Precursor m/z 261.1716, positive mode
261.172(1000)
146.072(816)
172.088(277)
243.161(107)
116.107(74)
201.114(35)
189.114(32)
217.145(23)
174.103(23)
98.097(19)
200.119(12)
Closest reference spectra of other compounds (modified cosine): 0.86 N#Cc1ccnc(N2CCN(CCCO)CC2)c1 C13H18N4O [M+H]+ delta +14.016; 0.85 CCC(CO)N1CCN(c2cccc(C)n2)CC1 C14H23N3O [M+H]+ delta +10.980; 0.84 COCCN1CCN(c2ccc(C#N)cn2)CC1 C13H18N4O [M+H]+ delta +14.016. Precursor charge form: [M+H]+. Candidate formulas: C14H20N4O (+2.4 ppm), C12H25N2O2P (-4.0 ppm), C13H24O5 (+7.5 ppm); 8 CHNOPSFCl formulas within 10 ppm. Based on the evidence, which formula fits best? C14H20N4O. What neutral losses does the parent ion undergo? H2O (water) to 243.161. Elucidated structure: CCC(CO)N1CCN(c2ccc(C#N)cn2)CC1. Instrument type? Bruker timsTOF Pro 2. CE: 20 eV. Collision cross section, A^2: 167.9.
